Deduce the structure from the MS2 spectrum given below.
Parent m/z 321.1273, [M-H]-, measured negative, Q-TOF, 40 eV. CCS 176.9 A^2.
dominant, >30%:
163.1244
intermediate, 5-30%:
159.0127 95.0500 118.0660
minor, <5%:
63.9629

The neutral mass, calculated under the [M-H]- assumption, is 321.1273 + 1.0073 = 322.1346 Da.
Taking C16H22N2O3S from the 45 candidates at 10 ppm (-1.7 ppm error, RDBE 7).
Fragment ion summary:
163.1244 C10H15N2-, loss of C6H6O3S
159.0127 C6H7O3S-, loss of C10H14N2
118.0660 C8H8N-, loss of C8H13NO3S
95.0500 C6H7O-, loss of C10H14N2O2S
63.9629 O2S-, loss of C16H21N2O
Fragment-to-structure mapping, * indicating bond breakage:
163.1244 *Nc1cc(CN(C)C)ccc1C
159.0127 *S(=O)(=O)c1cc(C)oc1C
118.0660 *Cc1ccc(C)c(N*)c1
95.0500 *c1cc(C)oc1C
Correct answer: Cc1cc(S(=O)(=O)Nc2cc(CN(C)C)ccc2C)c(C)o1 with formula C16H22N2O3S
